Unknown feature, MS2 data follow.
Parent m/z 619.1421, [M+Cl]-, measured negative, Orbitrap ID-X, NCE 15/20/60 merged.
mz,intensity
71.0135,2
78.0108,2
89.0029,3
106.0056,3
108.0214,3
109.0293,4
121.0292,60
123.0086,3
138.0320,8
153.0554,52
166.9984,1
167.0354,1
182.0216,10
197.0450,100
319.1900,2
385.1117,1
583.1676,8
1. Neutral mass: 584.1741
2. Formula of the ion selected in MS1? C26H32ClO15-
3. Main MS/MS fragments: 197.0450 C9H9O5-, 182.0216 C8H6O5-, 153.0554 C8H9O3-, 138.0320 C7H6O3-, 121.0292 C7H5O2-
4. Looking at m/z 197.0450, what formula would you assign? C9H9O5-
5. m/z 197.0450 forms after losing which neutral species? C17H23ClO10
6. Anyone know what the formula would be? C26H32O15
7. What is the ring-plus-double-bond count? 11
8. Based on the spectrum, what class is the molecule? Phenylpropanoids and polyketides > Tannins > Hydrolyzable tannins
9. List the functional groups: ester; phenol; alcohol; methoxy; glycoside; benzene ring
10. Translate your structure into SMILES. COc1cc(C(=O)OCC2(O)COC(OC3C(Oc4ccc(O)cc4)OC(CO)C(O)C3O)C2O)cc(OC)c1O
11. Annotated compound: Seguinoside F
